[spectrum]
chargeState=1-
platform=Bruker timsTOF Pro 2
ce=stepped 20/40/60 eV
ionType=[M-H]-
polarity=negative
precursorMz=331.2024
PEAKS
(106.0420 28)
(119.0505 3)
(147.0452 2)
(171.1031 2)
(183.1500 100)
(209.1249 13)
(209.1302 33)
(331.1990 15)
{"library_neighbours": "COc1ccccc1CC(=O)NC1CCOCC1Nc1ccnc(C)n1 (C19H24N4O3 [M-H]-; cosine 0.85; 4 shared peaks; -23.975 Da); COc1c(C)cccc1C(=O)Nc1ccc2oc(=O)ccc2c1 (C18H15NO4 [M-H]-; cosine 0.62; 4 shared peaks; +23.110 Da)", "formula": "C19H28N2O3", "fragments": "209.1302 C11H17N2O2-; 183.1500 C10H19N2O-; 106.0420 C7H6O-", "groups": "amide, methoxy, benzene ring", "smiles": "O=C(NCCC)C1(NC(=O)Cc2ccccc2OC)CCCCC1", "name": "1-[2-(2-methoxyphenyl)acetamido]-N-propylcyclohexane-1-carboxamide"}
